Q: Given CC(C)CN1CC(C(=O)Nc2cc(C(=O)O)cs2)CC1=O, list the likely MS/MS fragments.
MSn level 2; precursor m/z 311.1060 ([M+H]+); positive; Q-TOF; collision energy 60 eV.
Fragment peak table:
67.042 (20);
84.044 (100);
86.097 (55);
98.006 (36);
98.990 (11);
100.022 (31);
126.002 (36);
180.012 (49)
